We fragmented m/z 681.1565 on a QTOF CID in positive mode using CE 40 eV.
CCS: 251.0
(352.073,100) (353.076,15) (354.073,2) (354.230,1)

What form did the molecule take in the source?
[2M+Na]+
Q: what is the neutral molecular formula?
C16H15N3O3S
